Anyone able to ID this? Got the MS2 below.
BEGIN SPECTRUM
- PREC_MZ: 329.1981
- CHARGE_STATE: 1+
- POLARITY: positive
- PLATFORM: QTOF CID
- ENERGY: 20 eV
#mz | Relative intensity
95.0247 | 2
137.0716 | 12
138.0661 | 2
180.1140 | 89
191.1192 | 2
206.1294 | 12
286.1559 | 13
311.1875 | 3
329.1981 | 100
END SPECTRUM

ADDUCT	[M+H]+
NEUTRAL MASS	328.1899
FRAGMENTS	286.1559 C16H20N3O2+, 206.1294 C11H16N3O+, 180.1140 C9H14N3O+, 137.0716 C7H9N2O+
FORMULA	C18H24N4O2
NAME	1-(2-methoxyphenyl)-4-[1-(propan-2-yl)-1H-imidazole-4-carbonyl]piperazine
SMILES	COc1ccccc1N1CCN(C(=O)c2cn(C(C)C)cn2)CC1
